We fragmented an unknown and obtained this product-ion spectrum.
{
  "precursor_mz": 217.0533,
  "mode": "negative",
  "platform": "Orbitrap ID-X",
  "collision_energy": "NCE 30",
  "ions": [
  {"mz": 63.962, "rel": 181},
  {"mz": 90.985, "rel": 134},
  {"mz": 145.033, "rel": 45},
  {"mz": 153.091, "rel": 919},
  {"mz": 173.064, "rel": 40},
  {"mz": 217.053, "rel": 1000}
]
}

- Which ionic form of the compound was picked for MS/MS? [M-H]-
- Neutral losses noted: O2S (sulfur dioxide) to 153.091
- Chemical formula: C9H14O4S
- Give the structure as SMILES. CC1(C(=O)O)CC2CCC(C1)S2(=O)=O
